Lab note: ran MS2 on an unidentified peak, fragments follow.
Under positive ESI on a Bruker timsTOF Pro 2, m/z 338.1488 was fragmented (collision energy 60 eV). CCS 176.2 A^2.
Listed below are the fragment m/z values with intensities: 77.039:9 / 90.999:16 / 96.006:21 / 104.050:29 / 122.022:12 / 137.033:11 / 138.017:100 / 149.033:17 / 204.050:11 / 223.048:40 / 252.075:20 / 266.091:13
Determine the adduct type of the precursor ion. [M+H]+
Predicted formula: C17H18F3N3O
Candidate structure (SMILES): OCC1CCCN(c2cc(C(F)(F)F)nc(-c3ccccc3)n2)C1
